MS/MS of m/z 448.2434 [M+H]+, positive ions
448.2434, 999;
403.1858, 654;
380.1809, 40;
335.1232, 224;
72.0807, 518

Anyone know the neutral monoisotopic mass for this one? 447.2358. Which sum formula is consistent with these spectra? C22H28F3N7. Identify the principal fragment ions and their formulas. 403.1858 C20H22F3N6+, 380.1809 C17H21F3N7+, 335.1232 C15H14F3N6+, 72.0807 C4H10N+. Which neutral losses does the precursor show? C2H7N (dimethylamine or ethylamine) to 403.1858. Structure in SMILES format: CC(C1CC1)n1cnc2c(NCc3cccc(C(F)(F)F)c3)nc(NCCN(C)C)nc21. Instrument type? Orbitrap ID-X. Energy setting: NCE 20.
